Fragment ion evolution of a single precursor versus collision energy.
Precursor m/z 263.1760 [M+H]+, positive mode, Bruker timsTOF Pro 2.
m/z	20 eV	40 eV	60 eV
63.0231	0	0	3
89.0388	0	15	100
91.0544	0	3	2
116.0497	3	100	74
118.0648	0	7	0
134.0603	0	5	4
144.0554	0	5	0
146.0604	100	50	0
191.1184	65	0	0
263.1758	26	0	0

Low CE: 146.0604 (C9H8NO+) most intense. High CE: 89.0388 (C7H5+) most intense.
1. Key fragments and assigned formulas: 191.1184 C11H15N2O+; 146.0604 C9H8NO+; 116.0497 C8H6N+; 89.0388 C7H5+
2. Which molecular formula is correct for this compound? C15H22N2O2
3. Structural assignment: CCN(Cc1ccc(C#N)cc1OC)C(C)(C)CO
